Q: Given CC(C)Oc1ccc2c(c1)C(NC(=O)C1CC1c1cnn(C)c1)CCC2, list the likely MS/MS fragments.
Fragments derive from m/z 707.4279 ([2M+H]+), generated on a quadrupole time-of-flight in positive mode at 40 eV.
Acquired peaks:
**BIG PEAKS [>30%]** 147.0807 [C10H11O+]; 166.0980 [C8H12N3O+]; 189.1278 [C13H17O+]; 312.1716 [C18H22N3O2+]; 354.2184 [C21H28N3O2+]
**MID-SIZE PEAKS [5-30%]** 149.0714 [C8H9N2O+]; 230.1192 [C14H16NO2+]
**SMALL PEAKS [<5%]** 208.1441 [C11H18N3O+]
Ion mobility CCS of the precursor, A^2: 273.9
